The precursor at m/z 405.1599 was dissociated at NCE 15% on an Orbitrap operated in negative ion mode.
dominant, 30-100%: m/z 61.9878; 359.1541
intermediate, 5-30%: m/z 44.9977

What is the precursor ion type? [M+HCOO]-
Molecule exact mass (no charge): 360.1620
Molecular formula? C18H24N4O2S
Fragmentation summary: 359.1541 C18H23N4O2S-
